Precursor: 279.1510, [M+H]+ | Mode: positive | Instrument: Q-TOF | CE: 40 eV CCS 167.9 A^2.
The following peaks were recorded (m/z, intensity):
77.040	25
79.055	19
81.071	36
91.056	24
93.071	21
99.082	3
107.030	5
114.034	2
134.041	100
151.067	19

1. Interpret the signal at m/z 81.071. C6H9+
2. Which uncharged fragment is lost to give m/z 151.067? C7H12O2
3. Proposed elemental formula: C15H19FN2O2
4. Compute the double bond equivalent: 7
5. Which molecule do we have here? 2-fluoro-5-({[4-(2-hydroxyethyl)oxan-4-yl]amino}methyl)benzonitrile
6. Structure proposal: N#Cc1cc(CNC2(CCO)CCOCC2)ccc1F
